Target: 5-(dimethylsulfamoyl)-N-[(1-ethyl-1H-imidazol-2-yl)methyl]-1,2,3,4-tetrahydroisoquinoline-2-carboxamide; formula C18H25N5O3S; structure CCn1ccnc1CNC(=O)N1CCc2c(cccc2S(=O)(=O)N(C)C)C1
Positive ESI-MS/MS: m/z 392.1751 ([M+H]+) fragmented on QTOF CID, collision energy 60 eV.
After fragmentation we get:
81.0454 23
109.0765 100
115.0550 3
117.0682 3
152.0822 7
